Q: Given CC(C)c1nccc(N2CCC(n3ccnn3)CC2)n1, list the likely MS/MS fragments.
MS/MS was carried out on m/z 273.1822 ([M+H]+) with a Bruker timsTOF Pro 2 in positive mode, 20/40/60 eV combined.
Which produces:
80.050:10 81.046:6 94.066:6 95.061:13 107.061:21 121.076:18 122.083:34 136.097:9 149.107:6 150.103:62 162.103:35 163.112:34 176.119:19 188.119:7 190.134:14 204.150:100 205.157:59 245.177:6 273.183:95
CCS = 162.9
